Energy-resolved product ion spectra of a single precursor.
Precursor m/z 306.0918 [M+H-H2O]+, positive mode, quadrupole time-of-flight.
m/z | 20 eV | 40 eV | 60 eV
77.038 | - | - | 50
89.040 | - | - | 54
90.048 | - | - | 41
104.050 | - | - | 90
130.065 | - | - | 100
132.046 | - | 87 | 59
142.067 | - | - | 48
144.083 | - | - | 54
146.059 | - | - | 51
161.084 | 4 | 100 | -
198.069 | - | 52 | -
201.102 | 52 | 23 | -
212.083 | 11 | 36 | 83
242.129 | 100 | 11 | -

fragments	161.084 C10H11NO+; 146.059 C9H8NO+; 132.046 C8H6NO+; 130.065 C9H8N+; 104.050 C7H6N+; 90.048 C7H6+; 89.040 C7H5+; 77.038 C6H5+
formula	C14H17N3O4S
smiles	CCCc1ccc(NS(=O)(=O)c2ccn(C)n2)c(C(=O)O)c1
